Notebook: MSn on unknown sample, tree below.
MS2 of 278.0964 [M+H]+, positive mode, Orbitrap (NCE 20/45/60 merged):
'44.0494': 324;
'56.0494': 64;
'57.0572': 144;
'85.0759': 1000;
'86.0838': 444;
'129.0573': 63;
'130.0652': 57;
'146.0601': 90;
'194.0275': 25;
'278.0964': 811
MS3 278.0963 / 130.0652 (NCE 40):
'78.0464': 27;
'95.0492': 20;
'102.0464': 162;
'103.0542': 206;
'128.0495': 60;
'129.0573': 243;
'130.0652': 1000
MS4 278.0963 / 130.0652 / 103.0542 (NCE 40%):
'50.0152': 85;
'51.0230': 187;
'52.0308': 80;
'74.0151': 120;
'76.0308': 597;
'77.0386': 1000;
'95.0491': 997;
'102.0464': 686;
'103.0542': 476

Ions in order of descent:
C13H16N3O2S+, minus C4H8N2O2S gives C9H8N+, minus CHN gives C8H7+
Question: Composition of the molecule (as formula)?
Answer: C13H15N3O2S
Question: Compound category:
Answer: Organoheterocyclic compounds / Isoquinolines and derivatives
Question: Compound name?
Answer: C-1
Question: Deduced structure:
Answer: O=S(=O)(c1cccc2cnccc12)N1CCNCC1
